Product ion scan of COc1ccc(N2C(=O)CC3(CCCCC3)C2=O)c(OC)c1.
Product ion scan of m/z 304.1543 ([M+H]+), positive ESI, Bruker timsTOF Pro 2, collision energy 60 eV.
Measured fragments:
(67.055;29);
(92.050;27);
(93.058;64);
(95.086;47);
(109.053;34);
(122.060;52);
(124.040;100);
(139.063;66)
CCS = 170.0
